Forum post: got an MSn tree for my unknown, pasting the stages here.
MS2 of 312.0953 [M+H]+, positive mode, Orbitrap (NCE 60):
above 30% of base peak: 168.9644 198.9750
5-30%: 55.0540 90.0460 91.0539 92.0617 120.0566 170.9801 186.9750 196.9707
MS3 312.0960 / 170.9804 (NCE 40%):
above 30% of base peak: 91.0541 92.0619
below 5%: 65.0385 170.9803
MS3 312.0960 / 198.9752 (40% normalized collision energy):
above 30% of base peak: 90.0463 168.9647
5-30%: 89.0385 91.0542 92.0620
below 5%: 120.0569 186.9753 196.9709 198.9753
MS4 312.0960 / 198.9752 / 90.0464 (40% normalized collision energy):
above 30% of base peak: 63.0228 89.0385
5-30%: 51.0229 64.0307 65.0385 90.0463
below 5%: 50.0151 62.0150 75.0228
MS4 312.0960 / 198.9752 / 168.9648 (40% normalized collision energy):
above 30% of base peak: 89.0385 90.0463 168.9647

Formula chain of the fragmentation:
C15H23BrNO+, minus C8H15NO gives C7H8Br+
C15H23BrNO+, minus C7H15N gives C8H8BrO+, minus CH2BrO gives C7H6+
C15H23BrNO+, minus C7H15N gives C8H8BrO+, minus CH2O gives C7H6Br+
Provide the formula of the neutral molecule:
C15H22BrNO
Translate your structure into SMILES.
COc1ccc(Br)cc1CNC1CCCCC1C
What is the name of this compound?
N-(5-bromo-2-methoxybenzyl)-2-methylcyclohexanamine
